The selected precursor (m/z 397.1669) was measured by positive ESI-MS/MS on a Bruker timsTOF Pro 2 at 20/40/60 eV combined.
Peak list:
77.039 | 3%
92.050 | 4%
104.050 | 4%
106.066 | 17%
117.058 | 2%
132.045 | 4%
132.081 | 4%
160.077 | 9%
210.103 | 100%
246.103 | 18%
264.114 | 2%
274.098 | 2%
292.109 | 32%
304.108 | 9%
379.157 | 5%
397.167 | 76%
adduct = [M+H]+
formula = C24H20N4O2
fragments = 304.108 C18H14N3O2+, 292.109 C17H14N3O2+, 246.103 C16H12N3+, 210.103 C13H12N3+, 106.066 C7H8N+
rdbe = 17
smiles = O=C(Nc1ccccc1-c1nc2ccccc2[nH]1)C1CC(=O)N(c2ccccc2)C1
